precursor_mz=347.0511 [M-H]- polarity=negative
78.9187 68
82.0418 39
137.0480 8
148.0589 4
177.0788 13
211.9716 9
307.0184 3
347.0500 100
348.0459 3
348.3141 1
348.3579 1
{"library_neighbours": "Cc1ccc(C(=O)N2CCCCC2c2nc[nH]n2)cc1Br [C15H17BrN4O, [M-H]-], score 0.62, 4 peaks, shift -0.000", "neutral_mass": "348.0586", "formula": "C15H17BrN4O", "fragments": "211.9716 C8H7BrNO-; 177.0788 C8H9N4O-; 137.0480 C5H5N4O-; 82.0418 C3H4N3-; 78.9187 Br-", "smiles": "Cc1c(Br)cccc1C(=O)NCCc1nncn1C1CC1", "instrument": "Bruker timsTOF Pro 2", "collision_energy": "stepped 20/40/60 eV", "ccs": "174.7"}
